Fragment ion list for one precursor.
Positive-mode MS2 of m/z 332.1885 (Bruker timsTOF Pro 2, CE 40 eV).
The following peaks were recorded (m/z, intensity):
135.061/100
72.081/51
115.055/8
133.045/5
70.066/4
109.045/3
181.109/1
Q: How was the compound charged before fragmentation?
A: [M+H]+
Q: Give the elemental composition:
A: C17H22FN5O
Q: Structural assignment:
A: CN(C)CCn1cc(NC(=O)NC2CCc3cc(F)ccc32)cn1
